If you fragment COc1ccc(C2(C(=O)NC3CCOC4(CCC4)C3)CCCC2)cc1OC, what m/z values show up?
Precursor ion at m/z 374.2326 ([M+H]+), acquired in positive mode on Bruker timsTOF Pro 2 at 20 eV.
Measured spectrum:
ions:
- [125.097, 4]
- [205.123, 100]
- [250.145, 30]
- [306.171, 8]
- [374.234, 43]
CCS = 194.4
